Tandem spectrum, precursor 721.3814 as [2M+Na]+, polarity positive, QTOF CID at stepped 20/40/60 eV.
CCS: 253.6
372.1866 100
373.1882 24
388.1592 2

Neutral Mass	349.1966
Formula	C19H25F2N3O
Precursor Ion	C38H50F4N6NaO2+
